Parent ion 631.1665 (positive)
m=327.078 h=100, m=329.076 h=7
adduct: [2M+Na]+
neutral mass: 304.0882
formula: C15H16N2O3S
precursor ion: C30H32N4NaO6S2+
instrument: Bruker timsTOF Pro 2
collision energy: 40 eV
ccs: 243.2
